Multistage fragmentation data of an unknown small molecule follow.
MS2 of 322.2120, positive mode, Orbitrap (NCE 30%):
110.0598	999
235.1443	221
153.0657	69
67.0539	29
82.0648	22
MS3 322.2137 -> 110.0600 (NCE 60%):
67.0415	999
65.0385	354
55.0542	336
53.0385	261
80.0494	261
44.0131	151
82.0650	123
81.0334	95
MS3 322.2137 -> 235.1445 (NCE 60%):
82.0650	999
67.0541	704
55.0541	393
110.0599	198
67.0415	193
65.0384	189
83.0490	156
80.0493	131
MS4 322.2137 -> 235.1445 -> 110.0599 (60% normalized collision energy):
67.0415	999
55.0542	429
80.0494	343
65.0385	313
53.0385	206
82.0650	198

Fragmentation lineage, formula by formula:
C17H28N3O3+ -(C11H20N2O2)-> C6H8NO+
C17H28N3O3+ -(C4H9NO)-> C13H19N2O2+ -(C7H11NO)-> C6H8NO+
Adduct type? [M+H]+
What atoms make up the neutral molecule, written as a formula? C17H27N3O3
Proposed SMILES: O=C(NCC(c1ccco1)N1CCOCC1)NC1CCCCC1
